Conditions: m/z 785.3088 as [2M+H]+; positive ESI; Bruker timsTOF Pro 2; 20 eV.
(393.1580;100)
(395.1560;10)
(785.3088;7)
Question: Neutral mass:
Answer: 392.1503
Question: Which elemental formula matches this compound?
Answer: C20H25ClN2O4
